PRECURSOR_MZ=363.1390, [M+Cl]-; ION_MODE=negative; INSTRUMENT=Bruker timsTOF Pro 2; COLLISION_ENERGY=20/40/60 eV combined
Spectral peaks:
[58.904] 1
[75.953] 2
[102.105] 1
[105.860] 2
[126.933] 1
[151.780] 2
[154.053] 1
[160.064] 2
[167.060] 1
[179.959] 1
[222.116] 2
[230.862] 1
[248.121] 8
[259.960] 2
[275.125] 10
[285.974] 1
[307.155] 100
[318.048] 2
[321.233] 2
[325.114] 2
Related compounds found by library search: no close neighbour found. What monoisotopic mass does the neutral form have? 328.1699. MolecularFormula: C18H21FN4O. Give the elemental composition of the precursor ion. C18H21ClFN4O-. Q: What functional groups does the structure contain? methoxy, tertiary amine, nitrile, benzene ring, pyrrolidine, imidazole, aryl fluoride. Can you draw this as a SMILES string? n1c(C2CC(OC)CN2Cc2cccc(C#N)c2F)[nH]c(C)c1C. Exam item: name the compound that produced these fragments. 3-{[(2S,4R)-2-(4,5-dimethyl-1H-imidazol-2-yl)-4-methoxypyrrolidin-1-yl]methyl}-2-fluorobenzonitrile.
